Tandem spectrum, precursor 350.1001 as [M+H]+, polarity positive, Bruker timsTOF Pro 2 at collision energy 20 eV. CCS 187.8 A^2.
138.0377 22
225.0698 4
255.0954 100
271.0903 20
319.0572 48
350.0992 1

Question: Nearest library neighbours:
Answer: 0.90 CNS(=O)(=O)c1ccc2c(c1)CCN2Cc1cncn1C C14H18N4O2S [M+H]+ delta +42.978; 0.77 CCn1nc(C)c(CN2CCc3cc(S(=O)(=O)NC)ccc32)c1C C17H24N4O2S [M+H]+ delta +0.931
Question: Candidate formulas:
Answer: C8H21ClFN7OS2 (+1.9 ppm), C16H19N3O2S2 (+2.7 ppm), C12H25ClFNO3S2 (-5.8 ppm), C14H21Cl2N3O3 (-9.1 ppm); 95 CHNOPSFCl formulas within 10 ppm
Question: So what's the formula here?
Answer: C16H19N3O2S2
Question: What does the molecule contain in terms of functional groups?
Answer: aniline nitrogen; sulfonamide; benzene ring; thiazole
Question: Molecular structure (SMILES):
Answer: C1CN(Cc2cnc(C3CC3)s2)c2ccc(S(=O)(=O)NC)cc21
Question: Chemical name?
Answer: 1-[(2-cyclopropyl-1,3-thiazol-5-yl)methyl]-N-methyl-2,3-dihydro-1H-indole-5-sulfonamide
